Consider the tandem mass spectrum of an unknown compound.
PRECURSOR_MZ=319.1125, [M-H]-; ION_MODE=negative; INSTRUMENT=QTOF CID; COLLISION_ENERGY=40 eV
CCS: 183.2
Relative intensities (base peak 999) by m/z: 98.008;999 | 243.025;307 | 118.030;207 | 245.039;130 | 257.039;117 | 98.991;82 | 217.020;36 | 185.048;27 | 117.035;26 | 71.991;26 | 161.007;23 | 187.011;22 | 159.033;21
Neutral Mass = 320.1195
Precursor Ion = C16H19N2O3S-
Fragments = 257.039 C13H9N2O2S-; 245.039 C12H9N2O2S-; 243.025 C12H7N2O2S-; 98.008 C4H4NS-
Formula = C16H20N2O3S
Groups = amide; methoxy; benzene ring
Smiles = CCOc1ccc(C(COC)NC(=O)c2csnc2C)cc1
